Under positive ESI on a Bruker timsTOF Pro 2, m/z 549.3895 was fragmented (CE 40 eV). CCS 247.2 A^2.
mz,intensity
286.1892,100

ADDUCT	[2M+Na]+
FORMULA	C15H25N3O
